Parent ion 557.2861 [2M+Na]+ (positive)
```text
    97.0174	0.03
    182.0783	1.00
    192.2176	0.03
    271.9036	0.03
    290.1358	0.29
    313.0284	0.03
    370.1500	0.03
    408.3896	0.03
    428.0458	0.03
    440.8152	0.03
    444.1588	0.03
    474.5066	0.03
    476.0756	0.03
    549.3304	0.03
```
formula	C14H21NO4
fragments	290.1358 C14H21NNaO4+; 182.0783 C7H13NNaO3+
smiles	C(C(=O)O)N(C(=O)C1CC=CCC1)C1CCOCC1
instrument	Bruker timsTOF Pro 2
collision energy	40 eV
